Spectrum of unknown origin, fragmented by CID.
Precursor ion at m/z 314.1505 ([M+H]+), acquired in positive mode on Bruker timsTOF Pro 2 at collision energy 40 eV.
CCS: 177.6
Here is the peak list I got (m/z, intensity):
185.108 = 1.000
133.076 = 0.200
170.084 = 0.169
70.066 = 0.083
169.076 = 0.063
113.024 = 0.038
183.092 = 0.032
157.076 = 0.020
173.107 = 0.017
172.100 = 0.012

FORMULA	C17H19N3O3
GROUPS	carboxylic acid, amide, benzene ring, pyrrolidine, imidazole
SMILES	Cn1c(C2CCCN2C(=O)C2CC2C(=O)O)nc2ccccc21
NAME	2-[2-(1-methyl-1H-1,3-benzodiazol-2-yl)pyrrolidine-1-carbonyl]cyclopropane-1-carboxylic acid
